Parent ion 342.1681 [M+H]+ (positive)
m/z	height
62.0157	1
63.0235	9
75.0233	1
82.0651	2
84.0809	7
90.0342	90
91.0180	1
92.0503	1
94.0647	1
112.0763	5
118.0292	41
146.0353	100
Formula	C16H19N7O2
Precursor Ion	C16H20N7O2+
Fragments	146.0353 C7H4N3O+; 118.0292 C7H4NO+; 90.0342 C6H4N+
Diagnostic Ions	84.0809 = tetrahydropyridinium (piperidine type)
Rdbe	11
Smiles	CN(C)c1noc(C2CCN(C(=O)c3cccc4nn[nH]c34)CC2)n1
Instrument	Bruker timsTOF Pro 2
Collision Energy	60 eV
Ccs	171.2
